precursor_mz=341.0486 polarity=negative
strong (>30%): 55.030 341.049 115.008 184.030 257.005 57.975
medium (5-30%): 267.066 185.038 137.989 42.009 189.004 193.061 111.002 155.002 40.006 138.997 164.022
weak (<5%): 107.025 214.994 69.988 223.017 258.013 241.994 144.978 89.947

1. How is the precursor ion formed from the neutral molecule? [M-H]-
2. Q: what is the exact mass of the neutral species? 342.0569
3. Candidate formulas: C13H12ClF5N2O (+0.1 ppm), C20H11N2O2P (+0.2 ppm), C13H13Cl2FN6 (-1.2 ppm), C10H16ClFN4O4S (-1.8 ppm), C11H14N6O3S2 (-2.9 ppm); 63 CHNOPSFCl formulas within 5 ppm
4. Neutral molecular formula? C11H14N6O3S2
5. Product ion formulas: 257.005 C9H9N2O3S2-, 185.038 C7H9N2O2S-, 115.008 C2H3N4S-, 111.002 C4H3N2S-, 57.975 CNS-
6. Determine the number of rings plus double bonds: 8
7. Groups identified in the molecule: ester; amide; thioether; thiazole
8. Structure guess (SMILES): CCOC(=O)c1sc(NC(=O)CSc2nnnn2C)nc1C
9. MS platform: Orbitrap ID-X
10. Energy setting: stepped or merged NCE 20/30/60
